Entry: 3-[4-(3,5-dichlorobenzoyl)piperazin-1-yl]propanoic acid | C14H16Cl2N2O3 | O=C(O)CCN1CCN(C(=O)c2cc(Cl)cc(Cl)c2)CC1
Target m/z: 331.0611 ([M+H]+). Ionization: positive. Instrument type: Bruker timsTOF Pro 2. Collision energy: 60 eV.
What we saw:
<105.0705, 16>
<108.9844, 21>
<144.9610, 100>
Ion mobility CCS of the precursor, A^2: 180.3
